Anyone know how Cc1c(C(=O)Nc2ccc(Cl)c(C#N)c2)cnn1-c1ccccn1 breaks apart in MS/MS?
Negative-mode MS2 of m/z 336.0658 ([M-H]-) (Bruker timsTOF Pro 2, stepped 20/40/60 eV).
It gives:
**+++ (above 30% of base peak)** 151.0072 [C7H4ClN2-],336.0654 [C17H11ClN5O-]
**++ (5-30%)** 93.0459 [C5H5N2-],158.0726 [C9H8N3-]
**+ (below 5%)** 117.0460 [C7H5N2-]
